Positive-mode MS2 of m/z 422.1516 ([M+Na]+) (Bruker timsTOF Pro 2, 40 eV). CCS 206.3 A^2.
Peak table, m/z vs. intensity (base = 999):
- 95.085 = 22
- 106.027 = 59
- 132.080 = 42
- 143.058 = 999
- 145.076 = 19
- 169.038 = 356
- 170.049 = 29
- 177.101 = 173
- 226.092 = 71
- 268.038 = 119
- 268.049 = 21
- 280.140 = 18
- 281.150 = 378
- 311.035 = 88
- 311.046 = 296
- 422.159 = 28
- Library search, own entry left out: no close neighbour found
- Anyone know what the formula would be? C21H25N3O3S
- Assign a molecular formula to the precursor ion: C21H25N3NaO3S+
- Which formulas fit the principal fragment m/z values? 311.046 C14H12N2NaO3S+; 169.038 C8H6N2NaO+; 143.058 C7H8N2Na+
- Substructures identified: aniline nitrogen; sulfonamide; urea; benzene ring
- In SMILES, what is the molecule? N(Cc1ccccc1NS(=O)(=O)c1ccccc1)C(=O)N1CC(CC2CC2)C1
